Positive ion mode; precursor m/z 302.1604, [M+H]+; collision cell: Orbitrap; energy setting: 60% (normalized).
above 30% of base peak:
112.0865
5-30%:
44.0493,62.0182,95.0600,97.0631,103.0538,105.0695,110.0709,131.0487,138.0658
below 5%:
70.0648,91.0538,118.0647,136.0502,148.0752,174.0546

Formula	C15H19N5O2
Groups	amide; urea; benzene ring; pyrazole
Smiles	Cc1cn(C)nc1NC(=O)NCCc1cccc(C(N)=O)c1
